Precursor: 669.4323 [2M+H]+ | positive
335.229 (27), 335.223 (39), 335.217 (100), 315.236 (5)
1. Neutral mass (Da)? 334.2117
2. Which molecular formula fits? C16H26N6O2
3. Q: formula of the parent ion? C32H53N12O4+
4. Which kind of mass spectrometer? Bruker timsTOF Pro 2
5. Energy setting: 20 eV
6. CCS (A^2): 242.2
